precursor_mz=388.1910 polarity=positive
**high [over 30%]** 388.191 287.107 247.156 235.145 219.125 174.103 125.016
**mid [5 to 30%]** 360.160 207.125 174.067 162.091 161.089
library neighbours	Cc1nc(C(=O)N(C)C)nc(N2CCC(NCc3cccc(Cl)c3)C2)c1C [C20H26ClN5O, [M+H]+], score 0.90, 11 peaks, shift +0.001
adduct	[M+H]+
neutral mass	387.1826
formula	C20H26ClN5O
fragments	360.160 C18H23ClN5O+; 287.107 C15H16ClN4+; 125.016 C7H6Cl+
smiles	Cc1nc(C(=O)N(C)C)nc(N2CCC(NCc3ccccc3Cl)C2)c1C
instrument	Bruker timsTOF Pro 2
collision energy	40 eV
ccs	191.0
